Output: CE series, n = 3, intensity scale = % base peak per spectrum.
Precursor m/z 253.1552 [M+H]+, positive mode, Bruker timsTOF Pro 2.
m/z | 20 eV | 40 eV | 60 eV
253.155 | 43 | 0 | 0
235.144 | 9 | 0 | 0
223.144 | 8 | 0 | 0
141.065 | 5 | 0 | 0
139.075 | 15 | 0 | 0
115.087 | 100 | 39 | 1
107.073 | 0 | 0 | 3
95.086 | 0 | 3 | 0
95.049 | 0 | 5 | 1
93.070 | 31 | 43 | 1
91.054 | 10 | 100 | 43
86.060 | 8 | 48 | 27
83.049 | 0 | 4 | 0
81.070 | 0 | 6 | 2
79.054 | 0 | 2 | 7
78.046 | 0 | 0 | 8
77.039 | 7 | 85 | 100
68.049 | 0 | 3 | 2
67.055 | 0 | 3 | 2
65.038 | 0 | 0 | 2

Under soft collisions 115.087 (C5H11N2O+) leads; under hard collisions 77.039 (C6H5+) leads.
- Assign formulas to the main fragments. 139.075 C8H11O2+, 115.087 C5H11N2O+, 93.070 C7H9+, 91.054 C7H7+, 86.060 C4H8NO+, 77.039 C6H5+
- Which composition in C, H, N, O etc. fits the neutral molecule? C13H20N2O3
- Translate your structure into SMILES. C1CC2(CCO1)CC2C(=O)N1CC(C(=O)NC)C1
- Compound: N-methyl-1-{6-oxaspiro[2.5]octane-1-carbonyl}azetidine-3-carboxamide
